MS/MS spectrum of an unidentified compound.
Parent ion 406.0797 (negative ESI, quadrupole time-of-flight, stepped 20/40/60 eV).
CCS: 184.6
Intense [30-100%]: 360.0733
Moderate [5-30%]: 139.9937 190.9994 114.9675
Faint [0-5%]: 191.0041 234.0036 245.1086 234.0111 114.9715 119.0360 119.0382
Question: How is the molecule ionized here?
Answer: [M+HCOO]-
Question: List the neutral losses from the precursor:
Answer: CH2O2 (formic acid from the adduct) to 360.0733
Question: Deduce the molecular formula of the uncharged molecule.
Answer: C15H17F2NO5S
Question: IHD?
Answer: 7
Question: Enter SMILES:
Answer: COC(=O)C1CCCC1NC(=O)c1ccc(S(=O)(=O)C(F)F)cc1
